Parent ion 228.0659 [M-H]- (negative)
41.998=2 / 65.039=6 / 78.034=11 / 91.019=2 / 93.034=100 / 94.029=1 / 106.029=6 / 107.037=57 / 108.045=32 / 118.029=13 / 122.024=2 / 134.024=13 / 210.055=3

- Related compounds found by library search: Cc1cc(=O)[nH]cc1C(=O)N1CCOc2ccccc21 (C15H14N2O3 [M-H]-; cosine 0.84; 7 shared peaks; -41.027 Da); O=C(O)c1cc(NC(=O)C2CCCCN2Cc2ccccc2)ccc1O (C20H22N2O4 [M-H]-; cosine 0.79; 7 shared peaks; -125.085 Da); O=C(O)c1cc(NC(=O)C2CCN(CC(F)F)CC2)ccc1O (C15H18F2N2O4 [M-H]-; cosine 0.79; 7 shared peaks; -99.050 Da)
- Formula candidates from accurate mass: C7H12N5O2P (+1.4 ppm), C8H11F4NO2 (+2.6 ppm), C13H11NO3 (-3.1 ppm), C5H13ClFN5O2 (-4.4 ppm); 7 CHNOPSFCl formulas within 5 ppm
- What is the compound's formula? C13H11NO3
- Structure, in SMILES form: O=C(Nc1ccc(O)cc1)c1ccccc1O
- Name: osalmid
- Instrument: Orbitrap ID-X
- Which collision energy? NCE 60%
